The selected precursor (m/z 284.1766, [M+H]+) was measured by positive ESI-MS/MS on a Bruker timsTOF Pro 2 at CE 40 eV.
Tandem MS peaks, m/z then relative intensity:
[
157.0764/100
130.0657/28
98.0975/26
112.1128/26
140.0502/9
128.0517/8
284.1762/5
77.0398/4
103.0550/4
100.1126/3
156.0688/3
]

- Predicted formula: C17H21N3O
- Substructure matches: amide, benzene ring, piperidine, pyrazole
- Common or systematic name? 1-(4-methylpiperidin-1-yl)-2-(3-phenyl-1H-pyrazol-1-yl)ethan-1-one
- Inferred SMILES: C1(C)CCN(C(=O)Cn2ccc(-c3ccccc3)n2)CC1
